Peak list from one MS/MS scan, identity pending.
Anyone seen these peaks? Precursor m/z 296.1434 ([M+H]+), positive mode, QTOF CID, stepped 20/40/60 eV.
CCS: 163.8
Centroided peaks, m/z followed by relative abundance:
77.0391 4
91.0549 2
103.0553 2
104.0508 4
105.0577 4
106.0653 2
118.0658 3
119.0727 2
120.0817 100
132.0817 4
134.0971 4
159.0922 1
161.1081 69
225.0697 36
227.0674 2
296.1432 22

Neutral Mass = 295.1354
Precursor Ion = C14H22N3O2S+
Fragments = 225.0697 C10H13N2O2S+; 161.1081 C10H13N2+; 120.0817 C8H10N+
Neutral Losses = C4H9N (pyrrolidine) to 225.0697
Diagnostic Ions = 77.0391 = phenyl
Formula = C14H21N3O2S
Rdbe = 6
Groups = aniline nitrogen; sulfonamide; benzene ring; piperazine; pyrrolidine
Smiles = O=S(=O)(N1CCCC1)N1CCN(c2ccccc2)CC1
